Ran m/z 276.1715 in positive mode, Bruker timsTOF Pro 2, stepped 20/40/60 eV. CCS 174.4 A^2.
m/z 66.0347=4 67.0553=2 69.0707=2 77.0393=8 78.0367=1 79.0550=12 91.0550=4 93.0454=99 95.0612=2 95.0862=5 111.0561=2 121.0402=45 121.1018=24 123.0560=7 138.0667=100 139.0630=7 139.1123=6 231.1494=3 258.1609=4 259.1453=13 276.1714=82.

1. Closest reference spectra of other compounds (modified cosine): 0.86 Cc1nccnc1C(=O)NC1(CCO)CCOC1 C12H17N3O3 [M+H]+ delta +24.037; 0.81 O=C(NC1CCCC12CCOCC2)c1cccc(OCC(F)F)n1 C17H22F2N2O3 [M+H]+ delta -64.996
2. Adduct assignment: [M+H]+
3. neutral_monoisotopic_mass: 275.1634
4. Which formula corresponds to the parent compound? C15H21N3O2
5. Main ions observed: 259.1453 C15H19N2O2+, 138.0667 C6H8N3O+, 121.1018 C9H13+, 121.0402 C6H5N2O+, 93.0454 C5H5N2+
6. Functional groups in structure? amide; pyridine
7. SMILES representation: n1c(NC(=O)CCC2CCCCC2)cccc1C(N)=O
